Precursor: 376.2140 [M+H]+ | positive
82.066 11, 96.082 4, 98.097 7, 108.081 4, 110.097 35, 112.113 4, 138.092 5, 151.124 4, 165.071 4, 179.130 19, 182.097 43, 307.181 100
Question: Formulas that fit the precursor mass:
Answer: C11H30FN7O4S (+0.9 ppm), C22H25N5O (+2.2 ppm), C21H29NO5 (+5.7 ppm), C22H30FNOS (+9.4 ppm); 43 CHNOPSFCl formulas within 10 ppm
Question: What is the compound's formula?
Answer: C22H25N5O
Question: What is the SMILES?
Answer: O=C(CN1CCC(Cn2ccnn2)CC1)Nc1ccccc1-c1ccccc1
Question: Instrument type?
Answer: Bruker timsTOF Pro 2
Question: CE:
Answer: 40 eV
Question: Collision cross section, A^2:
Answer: 195.5
